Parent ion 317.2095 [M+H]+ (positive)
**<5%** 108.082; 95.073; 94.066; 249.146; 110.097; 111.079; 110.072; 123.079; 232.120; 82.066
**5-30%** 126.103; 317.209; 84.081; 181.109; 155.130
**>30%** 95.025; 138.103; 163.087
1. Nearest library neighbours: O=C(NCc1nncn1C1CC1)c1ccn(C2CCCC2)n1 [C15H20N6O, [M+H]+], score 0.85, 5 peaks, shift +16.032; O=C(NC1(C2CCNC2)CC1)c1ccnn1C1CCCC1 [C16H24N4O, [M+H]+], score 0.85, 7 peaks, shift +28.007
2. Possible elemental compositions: C13H25FN6O2 (-0.2 ppm), C15H29ClN4O (-2.4 ppm), C16H24N6O (+3.4 ppm), C20H28O3 (-5.1 ppm), C18H33ClS (+9.7 ppm); 17 CHNOPSFCl formulas within 10 ppm
3. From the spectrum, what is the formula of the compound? C16H24N6O
4. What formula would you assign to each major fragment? 181.109 C8H13N4O+, 163.087 C9H11N2O+, 155.130 C7H15N4+, 138.103 C7H12N3+, 126.103 C6H12N3+, 95.025 C4H3N2O+
5. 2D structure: CC(C)c1nnc(CNC(=O)c2ccn(C3CCCC3)n2)n1C
6. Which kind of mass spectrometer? Bruker timsTOF Pro 2
7. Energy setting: 40 eV
8. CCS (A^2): 184.9
